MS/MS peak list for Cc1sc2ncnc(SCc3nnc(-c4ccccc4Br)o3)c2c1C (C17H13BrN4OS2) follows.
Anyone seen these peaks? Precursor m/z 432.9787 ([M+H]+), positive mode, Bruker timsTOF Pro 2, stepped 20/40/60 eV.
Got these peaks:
102.0464 88
163.0331 999 C8H7N2S+
168.9921 75
175.0328 59 C9H7N2S+
177.0505 61
182.9445 321
195.0055 140 C8H7N2S2+
196.0127 224 C8H8N2S2+
209.0213 887 C9H9N2S2+
235.0238 59
237.0164 993
432.9771 483 C17H14BrN4OS2+
